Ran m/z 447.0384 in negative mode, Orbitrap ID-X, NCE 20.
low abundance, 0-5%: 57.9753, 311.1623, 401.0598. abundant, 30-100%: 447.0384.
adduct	[M-H]-
neutral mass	448.0456
formula	C20H21BrN2O3S
precursor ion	C20H20BrN2O3S-
smiles	C1COCCN1C(=S)NC(=O)c1ccc(OCCc2ccccc2)c(Br)c1
name	3-bromo-N-(4-morpholinylcarbothioyl)-4-(2-phenylethoxy)benzamide
